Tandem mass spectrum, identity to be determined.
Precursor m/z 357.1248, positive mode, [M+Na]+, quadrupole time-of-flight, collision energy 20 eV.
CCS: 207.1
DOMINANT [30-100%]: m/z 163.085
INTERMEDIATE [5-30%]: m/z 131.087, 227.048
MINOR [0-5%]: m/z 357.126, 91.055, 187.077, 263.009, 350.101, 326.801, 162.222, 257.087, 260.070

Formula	C17H22N2O3S
Name	5-butyl-3-[(1,2,3,4-tetrahydronaphthalene-1-sulfonyl)methyl]-1,2,4-oxadiazole
Smiles	CCCCc1nc(CS(=O)(=O)C2CCCc3ccccc32)no1
